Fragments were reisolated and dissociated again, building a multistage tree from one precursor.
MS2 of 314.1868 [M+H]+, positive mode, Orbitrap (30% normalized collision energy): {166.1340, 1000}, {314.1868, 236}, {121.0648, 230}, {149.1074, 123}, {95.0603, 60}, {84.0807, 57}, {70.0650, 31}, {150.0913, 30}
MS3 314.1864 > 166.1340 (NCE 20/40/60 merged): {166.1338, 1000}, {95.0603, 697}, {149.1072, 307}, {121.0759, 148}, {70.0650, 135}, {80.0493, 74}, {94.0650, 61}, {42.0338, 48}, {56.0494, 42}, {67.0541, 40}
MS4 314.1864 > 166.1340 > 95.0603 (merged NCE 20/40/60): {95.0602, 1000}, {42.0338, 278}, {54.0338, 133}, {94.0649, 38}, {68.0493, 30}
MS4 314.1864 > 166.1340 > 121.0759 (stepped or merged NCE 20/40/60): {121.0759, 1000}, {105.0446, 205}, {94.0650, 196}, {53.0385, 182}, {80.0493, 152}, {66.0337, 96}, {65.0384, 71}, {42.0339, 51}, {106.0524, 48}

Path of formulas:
C18H24N3O2+ -(C9H8O2)-> C9H16N3+ -(C4H9N)-> C5H7N2+
C18H24N3O2+ -(C9H8O2)-> C9H16N3+ -(C2H7N)-> C7H9N2+
Which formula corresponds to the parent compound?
C18H23N3O2
Connectivity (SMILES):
COc1ccc(CC(=O)N2CCCC(c3cnn(C)c3)C2)cc1
